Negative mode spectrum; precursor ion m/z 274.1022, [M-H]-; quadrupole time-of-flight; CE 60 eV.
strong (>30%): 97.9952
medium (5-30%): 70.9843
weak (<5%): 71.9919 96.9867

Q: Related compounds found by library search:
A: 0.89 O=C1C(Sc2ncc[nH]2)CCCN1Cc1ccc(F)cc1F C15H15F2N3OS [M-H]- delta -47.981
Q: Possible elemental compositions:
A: C8H16F3N3O4 (+0.7 ppm), C14H17N3OS (+0.9 ppm), C14H14FN3O2 (+9.0 ppm), C16H15F2NO (-9.8 ppm); 25 CHNOPSFCl formulas within 10 ppm
Q: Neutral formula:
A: C14H17N3OS
Q: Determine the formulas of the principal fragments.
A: 97.9952 C3H2N2S-
Q: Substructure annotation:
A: amide, thioether, benzene ring, imidazole
Q: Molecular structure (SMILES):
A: CC(Sc1ncc[nH]1)C(=O)NC(C)c1ccccc1
